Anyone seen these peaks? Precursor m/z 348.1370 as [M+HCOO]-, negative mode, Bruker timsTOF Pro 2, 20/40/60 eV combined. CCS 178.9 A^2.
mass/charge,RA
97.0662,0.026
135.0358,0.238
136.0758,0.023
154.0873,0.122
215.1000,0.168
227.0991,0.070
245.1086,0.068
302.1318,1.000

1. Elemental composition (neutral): C16H18FN3O2
2. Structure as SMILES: CNC(=O)C12CCOCC1CN(c1ccc(F)cc1C#N)C2
